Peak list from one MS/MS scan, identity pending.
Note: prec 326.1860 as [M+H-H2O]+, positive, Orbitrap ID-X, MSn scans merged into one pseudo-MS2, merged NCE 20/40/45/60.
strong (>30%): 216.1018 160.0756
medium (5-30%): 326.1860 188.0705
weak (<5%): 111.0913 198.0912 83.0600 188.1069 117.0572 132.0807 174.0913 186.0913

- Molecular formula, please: C19H25N3O3
- Proposed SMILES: CCOC(=O)C1=C(C)NC2=C(C(=O)CCC2)C1c1cnn(CC)c1C
